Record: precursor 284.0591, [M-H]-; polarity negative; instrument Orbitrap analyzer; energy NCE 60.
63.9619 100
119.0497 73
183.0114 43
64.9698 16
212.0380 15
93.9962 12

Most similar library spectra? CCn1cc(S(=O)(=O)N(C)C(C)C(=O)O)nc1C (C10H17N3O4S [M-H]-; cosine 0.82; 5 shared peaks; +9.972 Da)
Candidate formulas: C12H15NO5S (-2.5 ppm), C7H14Cl2FN7 (-2.8 ppm), C8H9ClFN9 (+3.6 ppm), C16H7N5O (+4.6 ppm); 14 CHNOPSFCl formulas within 5 ppm
What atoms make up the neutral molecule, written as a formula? C12H15NO5S
Which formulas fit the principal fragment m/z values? 212.0380 C9H10NO3S-; 183.0114 C8H7O3S-; 119.0497 C8H7O-; 93.9962 CH4NO2S-; 64.9698 HO2S-; 63.9619 O2S-
Proper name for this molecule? 2-(N-methyl-2,3-dihydro-1-benzofuran-5-sulfonamido)propanoic acid
2D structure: CC(C(=O)O)N(C)S(=O)(=O)c1ccc2c(c1)CCO2
